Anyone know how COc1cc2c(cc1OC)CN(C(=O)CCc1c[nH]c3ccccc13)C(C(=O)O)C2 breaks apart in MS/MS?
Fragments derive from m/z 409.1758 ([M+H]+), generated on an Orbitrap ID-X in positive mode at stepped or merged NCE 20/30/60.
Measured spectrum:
strong (>30%): 130.065 192.102 238.107
medium (5-30%): 160.075 161.083 184.076 190.086
weak (<5%): 158.096 165.091 177.091 194.117 409.176
